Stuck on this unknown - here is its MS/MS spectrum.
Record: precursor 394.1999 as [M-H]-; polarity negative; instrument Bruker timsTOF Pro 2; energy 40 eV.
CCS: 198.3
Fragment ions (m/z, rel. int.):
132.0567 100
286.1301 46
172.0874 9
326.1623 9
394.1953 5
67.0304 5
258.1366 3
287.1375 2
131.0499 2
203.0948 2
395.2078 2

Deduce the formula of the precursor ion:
C20H24N7O2-
MolecularFormula:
C20H25N7O2
Degrees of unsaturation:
12
What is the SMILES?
CC(C(=O)Nc1nc2ccccc2n1CCCn1ccnc1)N1CCNCC1=O
Compound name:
N-{1-[3-(1H-imidazol-1-yl)propyl]-1H-1,3-benzodiazol-2-yl}-2-(2-oxopiperazin-1-yl)propanamide
